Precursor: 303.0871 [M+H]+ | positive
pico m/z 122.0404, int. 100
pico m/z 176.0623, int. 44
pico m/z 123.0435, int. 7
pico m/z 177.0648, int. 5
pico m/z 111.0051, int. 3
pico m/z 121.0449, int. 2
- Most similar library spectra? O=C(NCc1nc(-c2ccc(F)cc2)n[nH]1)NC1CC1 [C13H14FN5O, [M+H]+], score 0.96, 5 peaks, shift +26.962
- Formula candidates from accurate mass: C13H15FO7 (-1.2 ppm), C8H12FN8O2P (-2.2 ppm), C12H10F4N4O (+2.5 ppm), C10H16F2O8 (-5.0 ppm), C8H17F2N4O2PS (+6.7 ppm); 56 CHNOPSFCl formulas within 10 ppm
- Neutral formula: C12H10F4N4O
- Putative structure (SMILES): O=C(CC(F)(F)F)NCc1nc(-c2ccc(F)cc2)n[nH]1
- Instrument: Bruker timsTOF Pro 2
- Which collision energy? 40 eV
- CCS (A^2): 162.8
